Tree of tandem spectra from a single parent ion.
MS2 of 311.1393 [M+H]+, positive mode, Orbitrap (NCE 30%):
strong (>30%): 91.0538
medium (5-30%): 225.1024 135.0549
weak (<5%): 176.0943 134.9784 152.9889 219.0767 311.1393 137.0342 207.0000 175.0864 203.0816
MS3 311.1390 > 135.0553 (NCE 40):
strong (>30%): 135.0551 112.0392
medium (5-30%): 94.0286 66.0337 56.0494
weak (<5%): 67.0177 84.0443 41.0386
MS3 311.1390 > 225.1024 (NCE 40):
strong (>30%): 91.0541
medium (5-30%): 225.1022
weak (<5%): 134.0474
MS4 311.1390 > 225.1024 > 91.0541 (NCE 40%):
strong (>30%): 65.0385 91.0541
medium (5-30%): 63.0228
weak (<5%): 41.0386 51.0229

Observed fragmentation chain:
C18H19N2O3+ -(C4H6O2)-> C14H13N2O+ -(C7H6N2O)-> C7H7+
Which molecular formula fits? C18H18N2O3. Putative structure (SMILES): Cc1nc2c(OCc3ccccc3)cccn2c(=O)c1CCO.
